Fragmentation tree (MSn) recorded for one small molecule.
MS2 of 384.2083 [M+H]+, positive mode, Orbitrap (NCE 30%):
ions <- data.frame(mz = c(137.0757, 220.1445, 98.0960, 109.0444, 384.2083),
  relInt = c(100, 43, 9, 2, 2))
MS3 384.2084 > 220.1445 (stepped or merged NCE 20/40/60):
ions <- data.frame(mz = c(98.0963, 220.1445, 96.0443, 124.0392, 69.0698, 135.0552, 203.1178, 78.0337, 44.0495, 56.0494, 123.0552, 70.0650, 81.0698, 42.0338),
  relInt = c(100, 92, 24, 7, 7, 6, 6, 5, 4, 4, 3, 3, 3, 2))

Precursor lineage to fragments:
C22H27FN3O2+ -(C10H9FO)-> C12H18N3O+
{"formula": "C22H26FN3O2", "smiles": "CC(C)(C(=O)N1CCC(CNC(=O)c2ccccn2)CC1)c1ccc(F)cc1"}
